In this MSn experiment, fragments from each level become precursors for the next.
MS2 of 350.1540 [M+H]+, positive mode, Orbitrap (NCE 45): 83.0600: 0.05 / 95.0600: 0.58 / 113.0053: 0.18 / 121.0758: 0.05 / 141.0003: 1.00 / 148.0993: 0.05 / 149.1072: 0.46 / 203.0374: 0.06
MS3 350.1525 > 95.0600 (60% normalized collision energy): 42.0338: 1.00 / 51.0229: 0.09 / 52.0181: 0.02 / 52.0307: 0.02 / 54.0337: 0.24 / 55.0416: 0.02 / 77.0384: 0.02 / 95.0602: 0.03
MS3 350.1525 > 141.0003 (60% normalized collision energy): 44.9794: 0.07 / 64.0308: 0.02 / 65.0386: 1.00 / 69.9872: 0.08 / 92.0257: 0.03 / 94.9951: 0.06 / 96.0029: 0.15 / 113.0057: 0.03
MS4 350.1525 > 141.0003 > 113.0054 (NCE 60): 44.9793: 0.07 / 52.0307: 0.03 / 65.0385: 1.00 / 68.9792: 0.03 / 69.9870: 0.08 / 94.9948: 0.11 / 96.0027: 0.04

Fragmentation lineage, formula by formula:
C17H24N3O3S+ -(C12H17NO3S)-> C5H7N2+
C17H24N3O3S+ -(C11H19N3O)-> C6H5O2S+ -(CO)-> C5H5OS+
- Formula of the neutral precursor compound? C17H23N3O3S
- Connectivity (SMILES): CCOc1ccccc1S(=O)(=O)N1CCCC(c2cnn(C)c2)C1
